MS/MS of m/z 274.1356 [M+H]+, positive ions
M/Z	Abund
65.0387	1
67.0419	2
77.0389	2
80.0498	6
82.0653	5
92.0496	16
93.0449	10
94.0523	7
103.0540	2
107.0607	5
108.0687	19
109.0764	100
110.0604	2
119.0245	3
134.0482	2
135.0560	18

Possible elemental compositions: C12H17F2N3O2 (-2.0 ppm), C15H16FN3O (+2.1 ppm), C13H21FNO2P (-3.9 ppm), C18H15N3 (+6.3 ppm), C11H22ClF2NO2 (-8.7 ppm); 15 CHNOPSFCl formulas within 10 ppm. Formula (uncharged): C15H16FN3O. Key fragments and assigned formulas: 135.0560 C7H7N2O+, 109.0764 C6H9N2+, 108.0687 C6H8N2+, 107.0607 C6H7N2+, 94.0523 C5H6N2+, 93.0449 C5H5N2+, 92.0496 C6H6N+, 80.0498 C5H6N+. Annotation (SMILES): Cc1cnccc1NC(=O)NCCc1cccc(F)c1. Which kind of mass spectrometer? Bruker timsTOF Pro 2. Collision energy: 60 eV. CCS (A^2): 165.2.
